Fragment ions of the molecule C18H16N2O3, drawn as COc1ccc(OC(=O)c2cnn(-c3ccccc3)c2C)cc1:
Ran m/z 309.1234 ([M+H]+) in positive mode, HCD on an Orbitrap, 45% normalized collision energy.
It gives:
'77.0385' '222'
'79.0541' '178'
'92.0255' '240'
'95.0490' '999'
'105.0446' '379'
'118.0650' '688'
'125.0595' '483'
'135.0552' '463'
'157.0760' '151'
'158.0837' '623'
'159.0915' '830'
'185.0709' '950'
'222.1153' '141'
'250.1100' '117'
'309.1233' '686'
